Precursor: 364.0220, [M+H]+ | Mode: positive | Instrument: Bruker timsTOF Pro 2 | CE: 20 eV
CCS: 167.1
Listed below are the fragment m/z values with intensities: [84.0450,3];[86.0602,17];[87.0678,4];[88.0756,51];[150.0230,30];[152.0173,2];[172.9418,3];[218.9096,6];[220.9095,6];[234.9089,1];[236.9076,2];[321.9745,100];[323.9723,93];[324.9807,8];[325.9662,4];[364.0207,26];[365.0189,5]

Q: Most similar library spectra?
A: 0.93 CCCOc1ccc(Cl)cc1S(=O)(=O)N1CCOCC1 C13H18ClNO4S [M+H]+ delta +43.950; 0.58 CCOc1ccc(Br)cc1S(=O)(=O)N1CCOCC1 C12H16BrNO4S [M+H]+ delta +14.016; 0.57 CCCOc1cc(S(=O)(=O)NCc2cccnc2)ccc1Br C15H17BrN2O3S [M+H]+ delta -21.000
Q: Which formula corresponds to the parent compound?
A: C13H18BrNO4S
Q: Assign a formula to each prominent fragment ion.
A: 321.9745 C10H13BrNO4S+, 218.9096 C6H4BrO2S+, 150.0230 C4H8NO3S+, 88.0756 C4H10NO+, 86.0602 C4H8NO+
Q: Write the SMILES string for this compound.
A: CCCOc1ccc(Br)cc1S(=O)(=O)N1CCOCC1
